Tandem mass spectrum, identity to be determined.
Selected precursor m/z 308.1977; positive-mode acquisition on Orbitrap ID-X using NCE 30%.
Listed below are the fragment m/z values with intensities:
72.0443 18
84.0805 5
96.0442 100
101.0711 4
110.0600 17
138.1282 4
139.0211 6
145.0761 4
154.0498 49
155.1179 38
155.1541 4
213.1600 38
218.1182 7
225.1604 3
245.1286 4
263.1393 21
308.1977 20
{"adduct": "[M+H]+", "formula": "C16H25N3O3", "smiles": "Cc1cnc(COCC(=O)N2CCC3(CCCN3C)CC2)o1"}
